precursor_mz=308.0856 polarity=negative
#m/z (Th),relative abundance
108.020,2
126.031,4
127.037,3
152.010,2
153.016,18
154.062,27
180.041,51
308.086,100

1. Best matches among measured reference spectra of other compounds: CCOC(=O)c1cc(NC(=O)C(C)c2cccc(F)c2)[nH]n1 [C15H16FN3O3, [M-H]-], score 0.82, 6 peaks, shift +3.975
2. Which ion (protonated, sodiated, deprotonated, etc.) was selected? [M-H]-
3. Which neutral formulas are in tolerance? C14H13F2N3O3 (+1.2 ppm), C7H19ClF2N5O2P (-1.4 ppm), C10H20N3O4PS (+5.4 ppm), C9H13F6N3O2 (+5.4 ppm); 50 CHNOPSFCl formulas within 10 ppm
4. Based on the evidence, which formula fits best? C14H13F2N3O3
5. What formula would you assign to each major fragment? 180.041 C7H6N3O3-, 154.062 C6H8N3O2-, 153.016 C8H3F2O-
6. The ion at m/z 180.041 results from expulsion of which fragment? C7H6F2
7. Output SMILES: CCOC(=O)c1cc(NC(=O)Cc2ccc(F)c(F)c2)[nH]n1
8. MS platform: Bruker timsTOF Pro 2
9. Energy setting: 20 eV
10. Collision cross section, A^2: 183.5
